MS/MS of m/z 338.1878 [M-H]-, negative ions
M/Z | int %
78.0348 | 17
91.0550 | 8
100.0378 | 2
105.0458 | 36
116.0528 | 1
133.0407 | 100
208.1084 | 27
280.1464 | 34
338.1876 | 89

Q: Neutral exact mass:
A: 339.1947
Q: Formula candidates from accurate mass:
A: C20H25N3O2 (+1.2 ppm), C10H23F2N9O2 (+2.4 ppm), C18H30NO3P (-3.7 ppm), C13H22FN9O (+5.7 ppm), C13H30FN5S2 (+7.1 ppm); 29 CHNOPSFCl formulas within 10 ppm
Q: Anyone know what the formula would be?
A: C20H25N3O2
Q: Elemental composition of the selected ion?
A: C20H24N3O2-
Q: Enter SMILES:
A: O=C(NCc1ccncc1)N(CCCO)C1CCCc2ccccc21
Q: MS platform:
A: Bruker timsTOF Pro 2
Q: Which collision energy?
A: stepped 20/40/60 eV
Q: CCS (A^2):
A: 185.6
